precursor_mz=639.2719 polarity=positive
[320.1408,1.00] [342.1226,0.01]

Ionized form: [2M+H]+
Which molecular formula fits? C19H17N3O2
Label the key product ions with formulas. 320.1408 C19H18N3O2+
Instrument: Bruker timsTOF Pro 2
Energy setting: 20 eV
CCS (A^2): 246.4
